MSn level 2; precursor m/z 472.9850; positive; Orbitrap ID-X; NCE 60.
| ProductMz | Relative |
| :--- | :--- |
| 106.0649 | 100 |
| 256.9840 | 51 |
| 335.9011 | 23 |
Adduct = [M+H]+
Neutral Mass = 471.9786
Formula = C21H18Br2N2O
Class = Biphenyls and derivatives
Groups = alcohol, aniline nitrogen, benzene ring, indole, aryl bromide
Name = P7C3
Smiles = OC(CNc1ccccc1)Cn1c2ccc(Br)cc2c2cc(Br)ccc21
